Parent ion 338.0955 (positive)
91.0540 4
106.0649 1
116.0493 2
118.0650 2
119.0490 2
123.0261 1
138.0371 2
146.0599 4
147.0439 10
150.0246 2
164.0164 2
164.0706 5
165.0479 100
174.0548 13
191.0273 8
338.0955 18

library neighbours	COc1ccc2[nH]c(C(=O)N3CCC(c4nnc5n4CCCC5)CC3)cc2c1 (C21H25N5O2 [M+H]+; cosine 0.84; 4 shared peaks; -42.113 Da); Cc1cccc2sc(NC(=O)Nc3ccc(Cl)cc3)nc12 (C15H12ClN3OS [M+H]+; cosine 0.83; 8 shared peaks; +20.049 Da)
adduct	[M+H]+
formula	C18H15N3O2S
precursor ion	C18H16N3O2S+
fragments	191.0273 C9H7N2OS+, 174.0548 C10H8NO2+, 165.0479 C8H9N2S+, 146.0599 C9H8NO+
smiles	c1(NC(=O)Cc2noc3ccc(C)cc23)nc2ccc(C)cc2s1
instrument	Orbitrap ID-X
collision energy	NCE 20/30/60 merged
